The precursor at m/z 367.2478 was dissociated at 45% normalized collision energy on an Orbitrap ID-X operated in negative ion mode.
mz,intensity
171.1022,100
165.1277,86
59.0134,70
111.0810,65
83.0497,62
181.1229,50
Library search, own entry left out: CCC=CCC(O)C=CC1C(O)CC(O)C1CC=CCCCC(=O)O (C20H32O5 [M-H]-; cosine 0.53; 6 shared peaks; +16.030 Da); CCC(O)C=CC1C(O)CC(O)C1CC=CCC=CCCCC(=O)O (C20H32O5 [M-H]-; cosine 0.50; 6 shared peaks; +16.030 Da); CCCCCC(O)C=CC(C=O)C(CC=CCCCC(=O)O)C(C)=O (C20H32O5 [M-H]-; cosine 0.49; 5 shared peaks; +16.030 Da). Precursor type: [M-H]-. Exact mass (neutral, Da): 368.2563. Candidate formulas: C16H37ClN4O3 (-0.9 ppm), C21H36O5 (-3.3 ppm), C19H35F3O3 (+3.4 ppm), C25H36S (+3.5 ppm), C17H32N6O3 (+4.0 ppm); 12 CHNOPSFCl formulas within 5 ppm. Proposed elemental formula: C21H36O5. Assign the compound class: Eicosanoids. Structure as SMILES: CCCCCC(C)(O)C=CC1C(O)CC(O)C1CC=CCCCC(=O)O. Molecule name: Carboprost.
